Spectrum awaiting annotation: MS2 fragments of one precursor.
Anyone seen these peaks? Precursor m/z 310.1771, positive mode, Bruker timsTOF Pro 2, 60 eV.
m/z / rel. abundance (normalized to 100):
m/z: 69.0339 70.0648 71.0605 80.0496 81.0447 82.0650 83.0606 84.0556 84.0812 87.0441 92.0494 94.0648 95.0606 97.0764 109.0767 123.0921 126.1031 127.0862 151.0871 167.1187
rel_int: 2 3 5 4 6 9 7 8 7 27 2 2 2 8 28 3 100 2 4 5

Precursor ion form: [M+H]+
What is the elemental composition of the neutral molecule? C15H23N3O4
Deduced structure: CC(C)c1nc(C2CCCN(C(=O)C3COCCO3)C2)no1
